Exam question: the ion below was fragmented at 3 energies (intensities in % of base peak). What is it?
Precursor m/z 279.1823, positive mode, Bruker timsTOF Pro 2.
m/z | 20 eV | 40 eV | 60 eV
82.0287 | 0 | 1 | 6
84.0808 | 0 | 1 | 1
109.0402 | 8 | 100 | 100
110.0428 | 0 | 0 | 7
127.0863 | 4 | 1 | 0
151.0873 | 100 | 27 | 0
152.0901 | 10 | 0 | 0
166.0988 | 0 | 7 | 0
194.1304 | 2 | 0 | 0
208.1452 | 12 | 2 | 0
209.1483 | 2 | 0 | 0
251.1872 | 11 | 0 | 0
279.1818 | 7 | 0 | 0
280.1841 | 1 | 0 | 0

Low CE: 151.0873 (C8H11N2O+) most intense. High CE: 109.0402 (C5H5N2O+) most intense.
{"adduct": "[M+H]+", "fragments": "251.1872 C13H23N4O+, 208.1452 C11H18N3O+, 151.0873 C8H11N2O+, 109.0402 C5H5N2O+", "formula": "C14H22N4O2", "smiles": "N1CCCN(C(=O)c2cnn(C(C)C)c2C)C(C)C1=O"}
